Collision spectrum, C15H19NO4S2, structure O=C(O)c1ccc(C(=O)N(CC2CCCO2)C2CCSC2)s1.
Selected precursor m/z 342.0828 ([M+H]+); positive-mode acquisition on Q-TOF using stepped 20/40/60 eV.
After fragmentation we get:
       No.        m/z      Abund      label
         1    82.9953          4     C4H3S+
         2    85.0108          7     C4H5S+
         3    87.0268         87     C4H7S+
         4   110.9903         20    C5H3OS+
         5   154.9803         77   C6H3O3S+
         6   256.0646         16 C11H14NO4S+
         7   342.0835        100 C15H20NO4S2+
Ion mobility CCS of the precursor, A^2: 178.2
